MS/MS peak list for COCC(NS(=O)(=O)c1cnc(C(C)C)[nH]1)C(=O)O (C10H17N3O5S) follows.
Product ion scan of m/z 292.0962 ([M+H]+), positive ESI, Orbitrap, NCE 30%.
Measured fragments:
intense | 73.052 [C3H7NO+]; 74.060 [C3H8NO+]; 157.043 [C6H9N2OS+]; 191.048; 246.090 [C9H16N3O3S+]
moderate | 58.029 [C2H4NO+]; 70.065; 71.049 [C4H7O+]; 81.045; 150.102; 159.058; 292.096 [C10H18N3O5S+]
